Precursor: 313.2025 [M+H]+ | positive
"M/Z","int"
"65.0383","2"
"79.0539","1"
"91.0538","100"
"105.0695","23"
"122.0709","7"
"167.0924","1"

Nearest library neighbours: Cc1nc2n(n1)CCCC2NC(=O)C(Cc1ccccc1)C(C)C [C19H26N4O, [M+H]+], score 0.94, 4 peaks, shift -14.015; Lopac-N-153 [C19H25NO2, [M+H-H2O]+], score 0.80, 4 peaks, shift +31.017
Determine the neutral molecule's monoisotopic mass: 312.1950
Candidate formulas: C18H24N4O (+0.7 ppm), C8H22F2N10O (+2.0 ppm), C10H28N6O3S (+2.8 ppm), C16H29N2O2P (-4.6 ppm), C13H24F4N4 (+4.8 ppm); 10 CHNOPSFCl formulas within 5 ppm
Chemical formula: C18H24N4O
Fragment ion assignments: 122.0709 C6H8N3+, 105.0695 C8H9+, 91.0538 C7H7+
Please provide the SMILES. CC(C)CC(NC(=O)C1CCn2ncnc2C1)c1ccccc1
MS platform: Orbitrap ID-X
CE: NCE 60
